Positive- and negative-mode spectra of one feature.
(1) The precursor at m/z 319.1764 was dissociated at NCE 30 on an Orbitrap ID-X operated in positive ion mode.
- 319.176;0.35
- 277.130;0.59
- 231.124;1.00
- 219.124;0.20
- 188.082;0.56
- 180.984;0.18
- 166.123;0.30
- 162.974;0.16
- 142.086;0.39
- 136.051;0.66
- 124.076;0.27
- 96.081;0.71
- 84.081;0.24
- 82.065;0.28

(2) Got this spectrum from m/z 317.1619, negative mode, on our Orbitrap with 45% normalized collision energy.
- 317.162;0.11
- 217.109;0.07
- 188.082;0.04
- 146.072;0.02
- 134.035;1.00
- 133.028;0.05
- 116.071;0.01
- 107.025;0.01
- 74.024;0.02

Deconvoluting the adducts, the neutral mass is 318.1691 from 319.1764 as [M+H]+, 318.1692 from 317.1619 as [M-H]-.
1. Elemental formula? C16H22N4O3
2. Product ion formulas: from the [M-H]- precursor, 217.109 C11H13N4O-; 188.082 C10H10N3O-; 134.035 C6H4N3O-; 133.028 C6H3N3O-
3. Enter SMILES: CCCOCC(=O)N1CCC(n2c(=O)[nH]c3cccnc32)CC1
